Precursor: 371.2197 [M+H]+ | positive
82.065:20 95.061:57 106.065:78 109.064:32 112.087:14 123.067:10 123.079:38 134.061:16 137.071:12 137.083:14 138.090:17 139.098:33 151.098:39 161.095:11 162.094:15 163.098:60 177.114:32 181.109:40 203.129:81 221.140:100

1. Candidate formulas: C19H26N6O2 (+1.9 ppm), C16H30N6O2S (-7.2 ppm), C12H31FN8S2 (+7.3 ppm); 50 CHNOPSFCl formulas within 10 ppm
2. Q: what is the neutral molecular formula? C19H26N6O2
3. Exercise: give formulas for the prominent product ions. 221.140 C11H17N4O+; 203.129 C11H15N4+; 163.098 C8H11N4+; 106.065 C7H8N+; 95.061 C5H7N2+
4. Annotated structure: CN(C)c1cc(N2CC(O)CC2CNC(=O)CCc2ccncc2)ncn1
5. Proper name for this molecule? N-{[(2R,4R)-1-[6-(dimethylamino)pyrimidin-4-yl]-4-hydroxypyrrolidin-2-yl]methyl}-3-(pyridin-4-yl)propanamide
6. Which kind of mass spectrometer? Bruker timsTOF Pro 2
7. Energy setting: 60 eV
8. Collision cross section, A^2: 189.2
